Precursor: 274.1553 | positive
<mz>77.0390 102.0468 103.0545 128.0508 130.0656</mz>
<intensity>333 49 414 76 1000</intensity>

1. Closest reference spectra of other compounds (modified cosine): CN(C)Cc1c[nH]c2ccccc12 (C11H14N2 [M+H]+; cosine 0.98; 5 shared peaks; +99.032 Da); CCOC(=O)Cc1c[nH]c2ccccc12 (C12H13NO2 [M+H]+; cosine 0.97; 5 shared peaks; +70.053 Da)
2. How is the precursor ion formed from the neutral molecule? [M+H]+
3. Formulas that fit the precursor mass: C15H19N3O2 (+1.1 ppm), C12H23ClF3N (+3.3 ppm), C13H24NO3P (-5.0 ppm), C14H24ClNO2 (-5.6 ppm); 12 CHNOPSFCl formulas within 10 ppm
4. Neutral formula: C15H19N3O2
5. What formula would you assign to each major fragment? 130.0656 C9H8N+, 128.0508 C9H6N+, 77.0390 C6H5+
6. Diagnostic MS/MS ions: 77.0390 = phenyl
7. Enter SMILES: CC1OCCN(Cc2cccc3cc[nH]c23)C1C(N)=O
8. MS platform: Bruker timsTOF Pro 2
9. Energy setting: 60 eV
10. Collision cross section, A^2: 160.6
